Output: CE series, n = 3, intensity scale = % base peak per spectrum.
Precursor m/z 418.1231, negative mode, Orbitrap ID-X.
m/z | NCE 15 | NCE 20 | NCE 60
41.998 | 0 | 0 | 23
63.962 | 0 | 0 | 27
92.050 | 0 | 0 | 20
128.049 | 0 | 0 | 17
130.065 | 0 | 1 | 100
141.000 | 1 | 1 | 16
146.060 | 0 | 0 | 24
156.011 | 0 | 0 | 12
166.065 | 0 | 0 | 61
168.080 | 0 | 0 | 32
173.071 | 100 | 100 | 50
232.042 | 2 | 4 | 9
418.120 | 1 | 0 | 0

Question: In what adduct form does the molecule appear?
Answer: [M-H]-
Question: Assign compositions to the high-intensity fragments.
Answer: 156.011 C6H6NO2S-; 146.060 C9H8NO-; 130.065 C9H8N-; 92.050 C6H6N-; 63.962 O2S-; 41.998 CNO-
Question: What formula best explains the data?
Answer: C23H21N3O3S
Question: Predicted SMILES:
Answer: O=C(Cc1c[nH]c2ccccc12)NCC(c1cccnc1)S(=O)(=O)c1ccccc1
